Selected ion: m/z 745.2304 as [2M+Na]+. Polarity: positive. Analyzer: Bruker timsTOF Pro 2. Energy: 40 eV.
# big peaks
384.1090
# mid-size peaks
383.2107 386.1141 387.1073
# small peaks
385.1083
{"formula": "C18H20ClN3O3", "rdbe": "10"}
